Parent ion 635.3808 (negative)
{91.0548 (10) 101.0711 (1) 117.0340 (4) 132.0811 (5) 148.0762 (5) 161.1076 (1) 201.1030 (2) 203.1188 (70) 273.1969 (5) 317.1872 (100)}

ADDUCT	[2M-H]-
FORMULA	C18H26N2O3
PRECURSOR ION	C36H51N4O6-
FRAGMENTS	317.1872 C18H25N2O3-; 203.1188 C12H15N2O-; 91.0548 C7H7-
NAME	3-{2-[4-(2-methylbutan-2-yl)piperazin-1-yl]-2-oxoethyl}benzoic acid
SMILES	CCC(C)(C)N1CCN(C(=O)Cc2cccc(C(=O)O)c2)CC1
INSTRUMENT	Bruker timsTOF Pro 2
COLLISION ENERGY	60 eV
CCS	249.9
